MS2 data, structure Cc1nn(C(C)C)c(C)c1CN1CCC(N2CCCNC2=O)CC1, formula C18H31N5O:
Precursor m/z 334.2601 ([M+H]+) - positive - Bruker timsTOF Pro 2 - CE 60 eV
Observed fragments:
strong (>30%): 109.077 [C6H9N2+]
medium (5-30%): 68.050 [C4H6N+]
weak (<5%): 151.124 [C9H15N2+]
